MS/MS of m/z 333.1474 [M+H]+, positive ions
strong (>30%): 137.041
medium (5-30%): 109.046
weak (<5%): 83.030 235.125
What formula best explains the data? C15H17FN6O2
What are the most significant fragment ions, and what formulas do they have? 137.041 C8H6FO+; 109.046 C7H6F+
Which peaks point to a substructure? 109.046 = fluorobenzyl
Sum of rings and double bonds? 10
Annotated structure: Cc1cccc(C(=O)N2CCN(C(=O)Cn3cnnn3)CC2)c1F
Instrument: Bruker timsTOF Pro 2
CE: 40 eV
CCS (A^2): 171.3
